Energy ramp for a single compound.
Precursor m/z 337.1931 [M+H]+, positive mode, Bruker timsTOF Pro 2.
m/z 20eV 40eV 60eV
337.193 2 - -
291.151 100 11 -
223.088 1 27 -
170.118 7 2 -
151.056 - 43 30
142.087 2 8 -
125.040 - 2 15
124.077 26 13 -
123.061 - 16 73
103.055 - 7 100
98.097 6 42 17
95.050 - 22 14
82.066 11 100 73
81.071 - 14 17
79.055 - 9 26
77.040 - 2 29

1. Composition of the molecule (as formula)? C18H25FN2O3
2. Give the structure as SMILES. CCOC1(C)CCN(C(=O)NC2COc3ccc(F)cc3C2)CC1
